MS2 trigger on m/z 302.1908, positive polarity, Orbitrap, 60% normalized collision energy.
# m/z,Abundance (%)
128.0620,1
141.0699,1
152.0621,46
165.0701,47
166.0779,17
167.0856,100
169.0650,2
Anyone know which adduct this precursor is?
[M+H]+
Calc. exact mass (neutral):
301.1830
Formula, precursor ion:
C22H24N+
What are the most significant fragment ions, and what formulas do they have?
167.0856 C13H11+, 166.0779 C13H10+, 165.0701 C13H9+
Assign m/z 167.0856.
C13H11+
Precursor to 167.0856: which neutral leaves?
C9H13N
Chemical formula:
C22H23N
Rings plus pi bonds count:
12
Functional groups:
secondary amine, benzene ring
Propose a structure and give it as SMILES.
CC(Cc1ccccc1)NC(c1ccccc1)c1ccccc1
Name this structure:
N-Benzhydryl-alpha-methylphenethylamine
